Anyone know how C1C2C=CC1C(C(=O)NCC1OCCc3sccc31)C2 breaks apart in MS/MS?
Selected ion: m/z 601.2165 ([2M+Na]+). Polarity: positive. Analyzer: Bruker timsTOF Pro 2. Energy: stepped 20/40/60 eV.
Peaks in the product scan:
strong (>30%): 246.0565 312.1036
weak (<5%): 216.0452 282.0927
Collision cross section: 239.1
